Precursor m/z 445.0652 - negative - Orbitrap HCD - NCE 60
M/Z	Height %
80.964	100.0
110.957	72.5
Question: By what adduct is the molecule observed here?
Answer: [M+Cl]-
Question: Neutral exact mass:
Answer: 410.0955
Question: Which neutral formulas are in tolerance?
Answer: C20H23ClO5S (+0.8 ppm), C12H21F3N2O8S (-3.1 ppm), C10H24ClFN6O4S2 (-3.7 ppm), C15H23ClF4O4S (+4.0 ppm), C13H25F2O8PS (-4.3 ppm); 117 CHNOPSFCl formulas within 5 ppm
Question: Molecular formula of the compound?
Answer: C20H23ClO5S
Question: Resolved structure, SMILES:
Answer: COc1cc(C(CC(=O)c2ccc(Cl)cc2)SCCO)cc(OC)c1OC
Question: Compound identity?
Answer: 1-(4-chlorophenyl)-3-[(2-hydroxyethyl)sulfanyl]-3-(3,4,5-trimethoxyphenyl)propan-1-one
